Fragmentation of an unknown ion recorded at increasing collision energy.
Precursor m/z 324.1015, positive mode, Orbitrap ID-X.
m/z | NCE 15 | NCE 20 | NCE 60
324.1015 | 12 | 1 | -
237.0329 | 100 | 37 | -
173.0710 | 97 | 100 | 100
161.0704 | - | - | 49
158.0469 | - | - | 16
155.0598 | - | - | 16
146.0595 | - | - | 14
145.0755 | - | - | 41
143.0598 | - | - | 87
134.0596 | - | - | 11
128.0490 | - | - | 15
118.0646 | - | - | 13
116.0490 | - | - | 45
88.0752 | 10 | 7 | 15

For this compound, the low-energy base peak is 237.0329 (C10H9N2O3S+) and the high-energy base peak is 173.0710 (C10H9N2O+).
Adduct: [M+H]+
Fragments: 237.0329 C10H9N2O3S+, 173.0710 C10H9N2O+, 161.0704 C9H9N2O+, 155.0598 C10H7N2+, 146.0595 C9H8NO+, 145.0755 C9H9N2+, 143.0598 C9H7N2+, 118.0646 C8H8N+
Formula: C14H17N3O4S
Smiles: COc1ccc2cccc(NS(=O)(=O)N3CCOCC3)c2n1
